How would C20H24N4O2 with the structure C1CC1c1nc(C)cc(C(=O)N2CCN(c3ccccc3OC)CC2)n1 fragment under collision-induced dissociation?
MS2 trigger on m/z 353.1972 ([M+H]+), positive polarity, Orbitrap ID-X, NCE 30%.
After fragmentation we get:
133.0760 : 0.04 C8H9N2+, 150.0913 : 0.18 C9H12NO+, 177.1024 : 0.02 C10H13N2O+, 204.1132 : 1.00 C11H14N3O+
230.1291 : 0.24 C13H16N3O+, 310.1554 : 0.14 C18H20N3O2+, 335.1869 : 0.15 C20H23N4O+, 353.1973 : 0.06 C20H25N4O2+
